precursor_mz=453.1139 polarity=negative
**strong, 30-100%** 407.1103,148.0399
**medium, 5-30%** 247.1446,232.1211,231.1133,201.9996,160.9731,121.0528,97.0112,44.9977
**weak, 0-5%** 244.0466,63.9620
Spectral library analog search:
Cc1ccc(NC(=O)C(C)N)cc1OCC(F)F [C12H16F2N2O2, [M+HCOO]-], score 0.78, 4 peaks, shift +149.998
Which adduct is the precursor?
[M+HCOO]-
Uncharged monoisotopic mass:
408.1177
Elemental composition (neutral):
C19H24N2O4S2
Can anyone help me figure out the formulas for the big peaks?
407.1103 C19H23N2O4S2-; 247.1446 C14H19N2O2-; 148.0399 C8H6NO2-; 121.0528 C7H7NO-; 97.0112 C5H5S-
Putative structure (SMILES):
COc1ccc(NC(=O)C2CCCN(S(=O)(=O)c3ccc(C)s3)C2)cc1C
Instrument:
Orbitrap ID-X
Which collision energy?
stepped or merged NCE 15/20/60
